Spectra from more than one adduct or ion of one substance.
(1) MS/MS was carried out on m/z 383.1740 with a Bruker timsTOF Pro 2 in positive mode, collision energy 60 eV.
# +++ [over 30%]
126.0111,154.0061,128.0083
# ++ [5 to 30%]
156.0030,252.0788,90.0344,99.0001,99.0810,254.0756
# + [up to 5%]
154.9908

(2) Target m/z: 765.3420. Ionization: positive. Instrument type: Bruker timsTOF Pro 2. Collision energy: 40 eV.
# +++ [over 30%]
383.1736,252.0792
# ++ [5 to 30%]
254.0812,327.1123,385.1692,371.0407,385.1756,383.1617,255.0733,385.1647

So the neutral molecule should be 382.1667 from 383.1740 as [M+H]+; 382.1674 from 765.3420 as [2M+H]+.
Question: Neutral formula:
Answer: C19H27ClN2O4
Question: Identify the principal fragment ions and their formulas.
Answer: from the [M+H]+ precursor, 252.0788 C13H15ClNO2+, 154.0061 C7H5ClNO+, 126.0111 C6H5ClN+, 99.0810 C6H11O+, 90.0344 C6H4N+
Question: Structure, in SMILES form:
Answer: CCC(C)N(CC(=O)O)C(=O)c1cc(NC(=O)CC(C)(C)C)ccc1Cl
